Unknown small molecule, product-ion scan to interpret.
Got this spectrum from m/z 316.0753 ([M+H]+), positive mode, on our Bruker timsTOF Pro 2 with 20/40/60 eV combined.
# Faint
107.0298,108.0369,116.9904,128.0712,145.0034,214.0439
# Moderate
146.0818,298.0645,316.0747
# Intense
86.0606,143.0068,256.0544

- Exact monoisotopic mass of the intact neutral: 315.0674
- Which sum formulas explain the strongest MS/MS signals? 298.0645 C14H14ClFNO3+, 256.0544 C12H12ClFNO2+, 146.0818 C6H12NO3+, 143.0068 C7H5ClF+, 86.0606 C4H8NO+
- Fragment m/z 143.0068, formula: C7H5ClF+
- Neutral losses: H2O (water) to 298.0645, C2H4O2 (acetic acid) to 256.0544
- Molecular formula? C14H15ClFNO4
- How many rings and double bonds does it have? 7
- Present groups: carboxylic acid, amide, benzene ring, morpholine, aryl fluoride, aryl chloride
- 2D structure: O=C(O)CC1COCCN1C(=O)Cc1c(F)cccc1Cl
